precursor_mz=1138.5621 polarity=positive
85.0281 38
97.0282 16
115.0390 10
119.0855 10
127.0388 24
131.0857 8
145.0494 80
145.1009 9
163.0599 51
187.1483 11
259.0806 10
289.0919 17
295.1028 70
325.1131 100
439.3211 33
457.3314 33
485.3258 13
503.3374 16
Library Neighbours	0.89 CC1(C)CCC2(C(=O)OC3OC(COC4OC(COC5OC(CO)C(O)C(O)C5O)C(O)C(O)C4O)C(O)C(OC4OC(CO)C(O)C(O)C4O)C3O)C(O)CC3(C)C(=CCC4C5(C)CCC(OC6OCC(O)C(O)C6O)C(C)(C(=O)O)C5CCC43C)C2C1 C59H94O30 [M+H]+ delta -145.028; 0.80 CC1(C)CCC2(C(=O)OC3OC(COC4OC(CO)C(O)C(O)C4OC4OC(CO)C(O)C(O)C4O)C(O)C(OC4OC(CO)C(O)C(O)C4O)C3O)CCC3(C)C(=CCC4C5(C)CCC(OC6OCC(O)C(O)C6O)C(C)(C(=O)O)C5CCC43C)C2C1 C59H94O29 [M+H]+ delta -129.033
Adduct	[M+NH4]+
Formula	C53H84O25
Precursor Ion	C53H88NO25+
Fragments	259.0806 C11H15O7+, 163.0599 C6H11O5+, 145.0494 C6H9O4+, 127.0388 C6H7O3+, 115.0390 C5H7O3+, 97.0282 C5H5O2+, 85.0281 C4H5O2+
Smiles	CC1(C)CCC2(C(=O)OC3OC(COC4OC(CO)C(O)C(O)C4O)C(O)C(OC4OC(CO)C(O)C(O)C4O)C3O)C(O)CC3(C)C(=CCC4C5(C)CCC(OC6OCC(O)C(O)C6O)C(C)(C(=O)O)C5CCC43C)C2C1
Name	Saponarioside G
Main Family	Caryophyllaceae
Instrument	Orbitrap ID-X
Collision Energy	merged NCE 15/20/60
